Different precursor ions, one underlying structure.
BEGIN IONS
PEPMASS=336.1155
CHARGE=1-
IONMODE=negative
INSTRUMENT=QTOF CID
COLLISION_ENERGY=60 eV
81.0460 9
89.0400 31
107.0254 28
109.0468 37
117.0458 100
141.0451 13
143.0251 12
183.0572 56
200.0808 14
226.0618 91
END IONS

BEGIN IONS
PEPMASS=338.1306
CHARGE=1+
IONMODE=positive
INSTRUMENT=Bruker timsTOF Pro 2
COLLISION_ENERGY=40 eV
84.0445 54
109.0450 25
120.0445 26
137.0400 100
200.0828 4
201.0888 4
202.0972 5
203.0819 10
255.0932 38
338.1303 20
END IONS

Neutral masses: 337.1228 from 336.1155 as [M-H]-; 337.1233 from 338.1306 as [M+H]+.
formula: C19H16FN3O2
fragments: from the [M+H]+ precursor, 202.0972 C11H12N3O+; 137.0400 C8H6FO+; 120.0445 C7H6NO+; 109.0450 C7H6F+
smiles: Cc1cc(=O)[nH]c(-c2ccc(NC(=O)c3cc(F)ccc3C)cc2)n1
